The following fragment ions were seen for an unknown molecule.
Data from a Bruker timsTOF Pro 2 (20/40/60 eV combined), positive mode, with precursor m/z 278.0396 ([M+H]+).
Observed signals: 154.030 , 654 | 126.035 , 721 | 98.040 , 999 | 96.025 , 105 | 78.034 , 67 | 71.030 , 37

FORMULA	C12H8FN3O2S
GROUPS	pyridine, thiophene, aryl fluoride
SMILES	c1(F)ccc(=O)n(Cc2nc(-c3ccsc3)no2)c1
NAME	5-fluoro-1-{[3-(thiophen-3-yl)-1,2,4-oxadiazol-5-yl]methyl}-1,2-dihydropyridin-2-one
